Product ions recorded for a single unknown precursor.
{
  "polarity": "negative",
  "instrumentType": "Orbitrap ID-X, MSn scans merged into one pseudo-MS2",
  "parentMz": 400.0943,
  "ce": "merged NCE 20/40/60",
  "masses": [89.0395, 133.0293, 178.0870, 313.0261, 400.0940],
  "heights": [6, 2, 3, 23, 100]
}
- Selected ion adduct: [M-H]-
- Computed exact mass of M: 401.1030
- Composition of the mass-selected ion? C21H19ClNO5-
- Assign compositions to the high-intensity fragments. 313.0261 C17H10ClO4-
- formula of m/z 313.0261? C17H10ClO4-
- Product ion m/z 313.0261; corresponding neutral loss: C4H9NO
- What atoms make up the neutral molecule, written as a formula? C21H20ClNO5
- What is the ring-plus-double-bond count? 12
- How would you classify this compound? Phenylpropanoids and polyketides > Flavonoids > Flavones
- Which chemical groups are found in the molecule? phenol, alcohol, tertiary amine, benzene ring, pyrrolidine, aryl chloride
- Top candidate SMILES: CN1CCC(c2c(O)cc(O)c3c(=O)cc(-c4ccccc4Cl)oc23)C1CO
- Molecule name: riviciclib
